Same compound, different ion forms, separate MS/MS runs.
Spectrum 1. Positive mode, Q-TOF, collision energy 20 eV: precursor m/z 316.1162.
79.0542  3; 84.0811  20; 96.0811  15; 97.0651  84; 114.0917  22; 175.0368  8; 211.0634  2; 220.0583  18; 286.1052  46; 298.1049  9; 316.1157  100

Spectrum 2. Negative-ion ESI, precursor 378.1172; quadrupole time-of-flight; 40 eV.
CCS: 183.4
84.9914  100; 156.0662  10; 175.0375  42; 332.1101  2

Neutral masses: 333.1195 from 316.1162 as [M+H-H2O]+; 333.1190 from 378.1172 as [M+HCOO]-.
formula: C15H18F3NO4
fragments: from the [M+H-H2O]+ precursor, 286.1052 C14H15F3NO2+; 220.0583 C9H9F3NO2+; 114.0917 C6H12NO+; 97.0651 C6H9O+; 84.0811 C5H10N+
smiles: c1cc(CC(=O)NCC2(O)CCOCC2)ccc1OC(F)(F)F
